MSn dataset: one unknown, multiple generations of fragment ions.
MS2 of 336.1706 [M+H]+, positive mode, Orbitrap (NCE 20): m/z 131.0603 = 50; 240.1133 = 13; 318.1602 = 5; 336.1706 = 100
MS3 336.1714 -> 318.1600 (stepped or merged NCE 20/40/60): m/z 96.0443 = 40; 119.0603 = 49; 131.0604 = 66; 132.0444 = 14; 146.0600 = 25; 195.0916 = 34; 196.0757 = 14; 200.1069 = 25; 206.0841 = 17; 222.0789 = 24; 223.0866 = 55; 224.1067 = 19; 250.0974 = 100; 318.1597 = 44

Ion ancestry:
C20H22N3O2+ -(H2O)-> C20H20N3O+
FORMULA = C20H21N3O2
SMILES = O=C(Nc1cccc(OCc2cn3ccccc3n2)c1)C1CCCC1
